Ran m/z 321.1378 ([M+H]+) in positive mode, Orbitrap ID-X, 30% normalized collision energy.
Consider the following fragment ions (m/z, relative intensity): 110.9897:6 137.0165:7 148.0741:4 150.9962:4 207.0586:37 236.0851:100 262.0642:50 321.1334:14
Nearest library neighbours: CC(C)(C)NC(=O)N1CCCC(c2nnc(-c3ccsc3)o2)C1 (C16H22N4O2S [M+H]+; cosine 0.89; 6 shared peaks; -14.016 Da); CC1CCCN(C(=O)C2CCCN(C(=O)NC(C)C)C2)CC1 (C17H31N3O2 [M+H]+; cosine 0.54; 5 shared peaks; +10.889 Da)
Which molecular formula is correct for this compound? C15H20N4O2S
Assigned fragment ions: 262.0642 C12H12N3O2S+; 236.0851 C11H14N3OS+; 207.0586 C10H11N2OS+; 150.9962 C6H3N2OS+; 137.0165 C6H5N2S+
Contained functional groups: urea; piperidine; thiophene
Best-matching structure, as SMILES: CC(C)NC(=O)N1CCCC(c2nnc(-c3cccs3)o2)C1
